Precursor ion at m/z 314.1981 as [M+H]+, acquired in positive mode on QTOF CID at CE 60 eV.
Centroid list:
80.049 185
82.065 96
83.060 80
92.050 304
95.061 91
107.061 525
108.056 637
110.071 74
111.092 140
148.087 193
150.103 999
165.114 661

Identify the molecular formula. C17H23N5O. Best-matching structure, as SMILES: CCN(Cc1ccccn1)C1CCCN(c2cnn(C)c2)C1=O. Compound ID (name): 3-{ethyl[(pyridin-2-yl)methyl]amino}-1-(1-methyl-1H-pyrazol-4-yl)piperidin-2-one.
